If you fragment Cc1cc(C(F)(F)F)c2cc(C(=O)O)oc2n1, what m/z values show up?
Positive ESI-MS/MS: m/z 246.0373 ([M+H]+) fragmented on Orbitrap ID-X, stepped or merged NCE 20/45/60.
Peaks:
# MZ|Int. (%)
127.0350|10
154.0460|11
172.0366|6
174.0524|16
202.0472|29
246.0371|100
